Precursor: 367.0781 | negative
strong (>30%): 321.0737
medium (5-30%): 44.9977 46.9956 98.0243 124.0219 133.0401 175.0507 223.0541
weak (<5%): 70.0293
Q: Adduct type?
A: [M+HCOO]-
Q: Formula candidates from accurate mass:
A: C10H18F3O6P (+1.8 ppm), C15H12F6O (+2.1 ppm), C14H20ClFO3S (-2.1 ppm), C15H18N2O2S2 (-3.3 ppm), C9H14F4N2O6 (+3.4 ppm); 39 CHNOPSFCl formulas within 5 ppm
Q: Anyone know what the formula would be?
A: C15H18N2O2S2
Q: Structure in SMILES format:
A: CC(O)(CNC(=O)c1cccnc1SC)Cc1ccsc1
Q: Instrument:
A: Orbitrap ID-X
Q: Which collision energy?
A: NCE 15/20/60 merged
